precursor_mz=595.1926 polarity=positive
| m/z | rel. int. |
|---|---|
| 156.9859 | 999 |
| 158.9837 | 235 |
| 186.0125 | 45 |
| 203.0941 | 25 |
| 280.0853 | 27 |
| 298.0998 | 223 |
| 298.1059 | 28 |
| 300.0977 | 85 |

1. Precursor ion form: [2M+H]+
2. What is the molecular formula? C15H17ClFNO2
3. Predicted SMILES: O=C(c1cc(Cl)ccc1F)N1CCC(C2(O)CC2)CC1
4. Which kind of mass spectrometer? Bruker timsTOF Pro 2
5. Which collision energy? 60 eV
6. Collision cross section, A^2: 241.2
